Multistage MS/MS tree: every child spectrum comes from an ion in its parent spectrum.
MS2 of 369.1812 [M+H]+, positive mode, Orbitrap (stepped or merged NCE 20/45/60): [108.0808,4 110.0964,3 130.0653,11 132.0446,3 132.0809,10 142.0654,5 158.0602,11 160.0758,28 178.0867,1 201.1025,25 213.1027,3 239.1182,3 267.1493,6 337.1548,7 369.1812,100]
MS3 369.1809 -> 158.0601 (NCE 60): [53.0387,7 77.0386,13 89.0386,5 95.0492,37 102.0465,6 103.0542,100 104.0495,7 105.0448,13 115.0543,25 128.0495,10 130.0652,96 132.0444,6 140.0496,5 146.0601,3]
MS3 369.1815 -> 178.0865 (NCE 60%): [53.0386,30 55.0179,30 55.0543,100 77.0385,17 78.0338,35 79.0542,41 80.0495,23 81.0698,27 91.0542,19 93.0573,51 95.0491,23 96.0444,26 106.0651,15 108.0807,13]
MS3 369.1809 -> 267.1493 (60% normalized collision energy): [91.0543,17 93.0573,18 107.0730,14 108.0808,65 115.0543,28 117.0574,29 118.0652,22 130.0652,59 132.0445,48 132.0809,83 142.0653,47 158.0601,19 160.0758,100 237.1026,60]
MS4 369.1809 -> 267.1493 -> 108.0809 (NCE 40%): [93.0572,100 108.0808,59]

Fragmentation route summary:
C21H25N2O4+ -(C11H17NO3)-> C10H8NO+
C21H25N2O4+ -(C11H13NO2)-> C10H12NO2+
C21H25N2O4+ -(C4H6O3)-> C17H19N2O+ -(C10H9NO)-> C7H10N+
Question: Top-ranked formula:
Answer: C21H24N2O4
Question: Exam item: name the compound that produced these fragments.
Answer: Uncarine A
Question: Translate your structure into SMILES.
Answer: COC(=O)C1=COC(C)C2CN3CCC4(C(=O)Nc5ccccc54)C3CC12
